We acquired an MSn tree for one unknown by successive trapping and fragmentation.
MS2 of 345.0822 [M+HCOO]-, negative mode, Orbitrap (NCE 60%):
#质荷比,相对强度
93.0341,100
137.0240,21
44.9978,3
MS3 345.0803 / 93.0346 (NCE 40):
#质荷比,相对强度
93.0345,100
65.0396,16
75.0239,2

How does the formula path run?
C14H17O10-, minus C8H12O9 gives C6H5O-
FORMULA: C13H16O8
NAME: 4-(beta-D-glucosyloxy)benzoic acid
SMILES: O=C(O)c1ccc(OC2OC(CO)C(O)C(O)C2O)cc1
REPORTED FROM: Pinus densiflora, Picea abies, Lithospermum erythrorhizon, Cydonia oblonga and others
